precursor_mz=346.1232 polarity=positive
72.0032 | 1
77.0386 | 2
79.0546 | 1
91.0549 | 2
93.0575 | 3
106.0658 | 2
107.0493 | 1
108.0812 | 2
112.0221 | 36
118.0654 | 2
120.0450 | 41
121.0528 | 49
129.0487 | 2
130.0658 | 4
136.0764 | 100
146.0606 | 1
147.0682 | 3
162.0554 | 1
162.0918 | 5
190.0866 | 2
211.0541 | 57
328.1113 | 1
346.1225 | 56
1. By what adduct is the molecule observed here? [M+H]+
2. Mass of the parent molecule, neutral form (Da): 345.1147
3. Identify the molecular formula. C17H19N3O3S
4. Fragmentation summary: 162.0918 C10H12NO+, 136.0764 C8H10NO+, 121.0528 C7H7NO+, 120.0450 C7H6NO+, 112.0221 C5H6NS+
5. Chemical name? 1-(2-methoxyphenyl)-N-[(4-methyl-1,3-thiazol-2-yl)methyl]-5-oxopyrrolidine-3-carboxamide
6. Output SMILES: COc1ccccc1N1CC(C(=O)NCc2nc(C)cs2)CC1=O
7. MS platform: Bruker timsTOF Pro 2
8. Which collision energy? 20/40/60 eV combined
